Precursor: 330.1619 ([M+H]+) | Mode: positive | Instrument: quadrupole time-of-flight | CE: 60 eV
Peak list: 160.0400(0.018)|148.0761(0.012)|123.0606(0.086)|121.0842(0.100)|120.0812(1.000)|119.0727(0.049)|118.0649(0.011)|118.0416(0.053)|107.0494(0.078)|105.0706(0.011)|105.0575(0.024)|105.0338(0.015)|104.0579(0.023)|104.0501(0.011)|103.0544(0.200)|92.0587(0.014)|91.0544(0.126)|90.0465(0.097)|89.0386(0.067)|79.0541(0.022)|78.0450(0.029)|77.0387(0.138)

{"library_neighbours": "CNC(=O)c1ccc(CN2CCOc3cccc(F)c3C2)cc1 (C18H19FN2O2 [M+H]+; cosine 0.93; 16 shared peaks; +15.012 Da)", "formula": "C18H20FN3O2", "fragments": "123.0606 C8H8F+, 120.0812 C8H10N+, 103.0544 C8H7+, 91.0544 C7H7+, 77.0387 C6H5+", "diagnostic_ions": "91.0544 = benzyl/tropylium, 77.0387 = phenyl", "groups": "amide, urea, benzene ring, aryl fluoride", "smiles": "CNC(=O)c1ccc(CNC(=O)NCCc2ccc(F)cc2)cc1"}
